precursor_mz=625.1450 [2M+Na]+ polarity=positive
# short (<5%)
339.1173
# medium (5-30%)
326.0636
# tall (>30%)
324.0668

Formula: C16H15NO3S
Fragment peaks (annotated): 324.0668 C16H15NNaO3S+
MS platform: Bruker timsTOF Pro 2
CE: stepped 20/40/60 eV
CCS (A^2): 225.3
